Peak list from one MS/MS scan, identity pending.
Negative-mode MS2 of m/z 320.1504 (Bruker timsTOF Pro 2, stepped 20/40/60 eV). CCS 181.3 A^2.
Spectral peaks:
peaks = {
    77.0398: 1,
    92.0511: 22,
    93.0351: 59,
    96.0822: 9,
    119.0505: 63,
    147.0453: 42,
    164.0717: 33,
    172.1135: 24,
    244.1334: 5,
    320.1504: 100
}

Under [M-H]-, neutral M equals 320.1504 + 1.0073 = 321.1577 Da.
Elemental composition C17H23NO5 (+0.2 ppm, RDBE 7), picked from 27 formulas within 10 ppm.
Formulas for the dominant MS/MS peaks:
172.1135 C12H14N-, loss of C5H8O5
164.0717 C9H10NO2-, loss of C8H12O3
147.0453 C9H7O2-, loss of C8H15NO3
119.0505 C8H7O-, loss of C9H15NO4
93.0351 C6H5O-, loss of C11H17NO4
Everything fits COCC1(C(=O)O)CCN(C(=O)C(C)Oc2ccccc2)CC1, a C17H23NO5 molecule.
